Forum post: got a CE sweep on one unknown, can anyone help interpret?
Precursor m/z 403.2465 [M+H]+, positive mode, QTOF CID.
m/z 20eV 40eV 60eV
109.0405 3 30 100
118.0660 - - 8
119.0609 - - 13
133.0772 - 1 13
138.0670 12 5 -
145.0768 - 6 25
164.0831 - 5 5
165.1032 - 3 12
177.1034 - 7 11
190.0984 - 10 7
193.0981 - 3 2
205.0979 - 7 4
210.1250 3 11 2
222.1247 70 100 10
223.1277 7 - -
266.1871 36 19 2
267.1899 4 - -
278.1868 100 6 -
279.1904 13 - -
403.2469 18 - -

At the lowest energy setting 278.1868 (C15H24N3O2+) is the base peak; at the highest, 109.0405 (C5H5N2O+) is.
Q: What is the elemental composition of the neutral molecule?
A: C20H30N6O3
Q: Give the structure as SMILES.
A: COCCn1cc(C2C(CNC(=O)c3c[nH]c(C)n3)CC(=O)N2C(C)(C)C)cn1
